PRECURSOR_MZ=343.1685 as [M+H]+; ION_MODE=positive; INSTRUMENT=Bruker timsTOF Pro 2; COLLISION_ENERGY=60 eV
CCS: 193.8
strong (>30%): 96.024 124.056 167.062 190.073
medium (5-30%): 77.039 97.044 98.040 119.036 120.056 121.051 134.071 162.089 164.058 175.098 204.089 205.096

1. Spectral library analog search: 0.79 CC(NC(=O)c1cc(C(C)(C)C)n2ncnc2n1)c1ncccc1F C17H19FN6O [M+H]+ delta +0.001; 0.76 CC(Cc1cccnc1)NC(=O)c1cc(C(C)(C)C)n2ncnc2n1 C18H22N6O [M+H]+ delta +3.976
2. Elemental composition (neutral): C17H19FN6O
3. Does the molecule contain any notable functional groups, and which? amide, pyridine, pyrimidine, aryl fluoride
4. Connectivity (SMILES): n1c(C(=O)NC(C)c2cncc(F)c2)cc(C(C)(C)C)n2ncnc12
